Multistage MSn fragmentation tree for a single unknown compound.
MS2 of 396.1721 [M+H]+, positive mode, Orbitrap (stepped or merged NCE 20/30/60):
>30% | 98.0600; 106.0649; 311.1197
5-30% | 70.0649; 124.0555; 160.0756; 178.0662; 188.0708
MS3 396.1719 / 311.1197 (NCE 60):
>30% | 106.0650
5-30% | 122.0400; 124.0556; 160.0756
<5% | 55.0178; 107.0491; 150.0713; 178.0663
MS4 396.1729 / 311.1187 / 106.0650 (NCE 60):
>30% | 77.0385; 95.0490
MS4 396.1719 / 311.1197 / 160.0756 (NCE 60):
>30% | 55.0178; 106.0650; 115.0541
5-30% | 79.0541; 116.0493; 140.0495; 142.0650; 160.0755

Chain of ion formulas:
C22H23FN3O3+, minus C4H7NO gives C18H16FN2O2+, minus C11H8FNO2 gives C7H8N+
C22H23FN3O3+, minus C4H7NO gives C18H16FN2O2+, minus C8H6FNO gives C10H10NO+
FORMULA	C22H22FN3O3
SMILES	O=C(Nc1ccc(CN2CCCC2=O)cc1)C1CC(=O)N(c2ccccc2F)C1
